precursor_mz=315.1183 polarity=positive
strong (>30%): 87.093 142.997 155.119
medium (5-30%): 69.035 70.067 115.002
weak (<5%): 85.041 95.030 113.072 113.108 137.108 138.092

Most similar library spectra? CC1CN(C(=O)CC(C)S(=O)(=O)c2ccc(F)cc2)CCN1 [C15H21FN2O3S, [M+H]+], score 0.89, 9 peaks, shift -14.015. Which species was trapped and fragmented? [M+H]+. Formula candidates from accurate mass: C9H23ClN6S2 (-1.2 ppm), C12H24FO4PS (-2.1 ppm), C14H19FN2O3S (+3.1 ppm), C8H20FN6O2PS (+6.4 ppm), C17H18N2O2S (+6.8 ppm); 53 CHNOPSFCl formulas within 10 ppm. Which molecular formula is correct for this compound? C14H19FN2O3S. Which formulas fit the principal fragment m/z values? 155.119 C8H15N2O+, 142.997 C6H4FOS+, 115.002 C5H4FS+, 113.072 C5H9N2O+, 87.093 C4H11N2+, 85.041 C3H5N2O+, 70.067 C4H8N+, 69.035 C4H5O+. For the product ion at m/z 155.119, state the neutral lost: C6H5FO2S. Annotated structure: CC(CC(=O)N1CCC(N)C1)S(=O)(=O)c1ccc(F)cc1. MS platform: Bruker timsTOF Pro 2. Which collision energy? 40 eV. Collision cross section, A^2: 169.9.
